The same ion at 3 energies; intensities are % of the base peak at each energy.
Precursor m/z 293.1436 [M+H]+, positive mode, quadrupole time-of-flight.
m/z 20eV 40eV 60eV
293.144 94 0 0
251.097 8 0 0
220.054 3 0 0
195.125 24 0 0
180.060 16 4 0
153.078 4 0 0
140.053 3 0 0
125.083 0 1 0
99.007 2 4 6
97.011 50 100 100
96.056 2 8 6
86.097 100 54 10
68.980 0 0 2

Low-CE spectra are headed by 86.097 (C5H12N+); high-CE spectra are headed by 97.011 (C5H5S+).
{"fragments": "195.125 C9H15N4O+; 180.060 C8H10N3S+; 97.011 C5H5S+; 86.097 C5H12N+", "formula": "C14H20N4OS", "smiles": "CC(C)N(C)CC(=O)Nc1ccnn1Cc1ccsc1", "name": "2-[methyl(propan-2-yl)amino]-N-{1-[(thiophen-3-yl)methyl]-1H-pyrazol-5-yl}acetamide"}
